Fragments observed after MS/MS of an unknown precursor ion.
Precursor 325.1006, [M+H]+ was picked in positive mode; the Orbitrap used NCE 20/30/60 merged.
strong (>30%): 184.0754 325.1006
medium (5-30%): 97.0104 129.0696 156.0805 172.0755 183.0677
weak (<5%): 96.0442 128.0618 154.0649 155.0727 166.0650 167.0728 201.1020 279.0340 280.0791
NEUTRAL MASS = 324.0932
PRECURSOR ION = C18H17N2O2S+
FRAGMENTS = 184.0754 C12H10NO+, 183.0677 C12H9NO+, 172.0755 C11H10NO+, 166.0650 C12H8N+, 156.0805 C11H10N+, 97.0104 C5H5S+, 96.0442 C5H6NO+
FORMULA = C18H16N2O2S
RDBE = 12
GROUPS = amide; benzene ring; pyridine; thiophene
SMILES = O=C(Cc1ccsc1)NCc1cccnc1Oc1ccccc1
NAME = N-[(2-PHENOXYPYRIDIN-3-YL)METHYL]-2-(THIOPHEN-3-YL)ACETAMIDE
